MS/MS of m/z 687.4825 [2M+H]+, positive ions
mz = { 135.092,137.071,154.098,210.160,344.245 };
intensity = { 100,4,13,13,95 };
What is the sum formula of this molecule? C19H29N5O. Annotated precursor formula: C38H59N10O2+. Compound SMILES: CC(C)c1cc(C(=O)NC2CCCc3c2cnn3C)nn1C(C)(C)C. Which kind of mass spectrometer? Bruker timsTOF Pro 2. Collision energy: stepped 20/40/60 eV. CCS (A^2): 283.6.
